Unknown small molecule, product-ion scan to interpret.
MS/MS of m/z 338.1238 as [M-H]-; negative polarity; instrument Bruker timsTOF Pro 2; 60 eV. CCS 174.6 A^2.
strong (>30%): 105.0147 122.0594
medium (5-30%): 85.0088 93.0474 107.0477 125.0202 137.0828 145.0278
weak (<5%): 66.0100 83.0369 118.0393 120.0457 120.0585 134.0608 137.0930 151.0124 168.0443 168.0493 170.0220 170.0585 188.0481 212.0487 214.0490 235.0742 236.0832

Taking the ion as [M-H]-, the neutral mass is 338.1238 + 1.0073 = 339.1311 Da.
The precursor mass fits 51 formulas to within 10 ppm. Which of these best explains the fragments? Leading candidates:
C15H16F3N5O +1.1 ppm, 97%
C12H17F4N5O2 -2.2 ppm, 94%
C11H23FN5O2PS +4.9 ppm, 94%
C10H19F2N7O2S +6.4 ppm, 93%
The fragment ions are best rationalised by C15H16F3N5O (delta +1.1 ppm, RDBE 9).
Peak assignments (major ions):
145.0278 C7H4F3-, loss of C8H11N5O
137.0828 C6H9N4-, loss of C9H6F3NO
125.0202 C7H3F2-, loss of C8H12FN5O
105.0147 C7H2F-, loss of C8H13F2N5O
66.0100 C2N3-, loss of C13H15F3N2O
Identified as 3-{1-[3-(difluoromethyl)-4-fluorobenzoyl]pyrrolidin-2-yl}-1-methyl-1H-1,2,4-triazol-5-amine (C15H16F3N5O); SMILES: Cn1nc(C2CCCN2C(=O)c2ccc(F)c(C(F)F)c2)nc1N
